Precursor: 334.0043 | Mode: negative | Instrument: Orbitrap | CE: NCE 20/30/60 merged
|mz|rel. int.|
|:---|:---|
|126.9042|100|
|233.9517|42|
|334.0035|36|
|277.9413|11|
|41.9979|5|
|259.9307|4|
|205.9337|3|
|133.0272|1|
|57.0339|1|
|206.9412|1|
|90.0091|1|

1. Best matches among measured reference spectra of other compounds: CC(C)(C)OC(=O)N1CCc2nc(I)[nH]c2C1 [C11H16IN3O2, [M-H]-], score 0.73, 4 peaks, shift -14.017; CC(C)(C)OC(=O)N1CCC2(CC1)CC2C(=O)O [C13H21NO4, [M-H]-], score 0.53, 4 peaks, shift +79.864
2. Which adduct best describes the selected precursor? [M-H]-
3. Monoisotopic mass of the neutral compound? 335.0131
4. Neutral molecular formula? C10H14IN3O2
5. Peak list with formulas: 277.9413 C6H5IN3O2-, 233.9517 C5H5IN3-, 126.9042 I-
6. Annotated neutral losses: C4H8 (butene) to 277.9413; C5H8O2 (a Boc group, as isobutene + CO2) to 233.9517
7. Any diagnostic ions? 126.9042 = iodide; 41.9979 = cyanate
8. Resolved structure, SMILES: CC(C)(C)OC(=O)N1Cc2[nH]nc(I)c2C1
